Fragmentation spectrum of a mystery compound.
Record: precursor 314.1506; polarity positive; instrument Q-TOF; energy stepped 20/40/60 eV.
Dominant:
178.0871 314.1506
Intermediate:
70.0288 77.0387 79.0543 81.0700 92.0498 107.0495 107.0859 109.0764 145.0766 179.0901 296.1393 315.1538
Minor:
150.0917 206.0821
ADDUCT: [M+H]+
FORMULA: C17H19N3O3
SMILES: CC(C(=O)NCc1ccccn1)N1C(=O)C2CC=CCC2C1=O
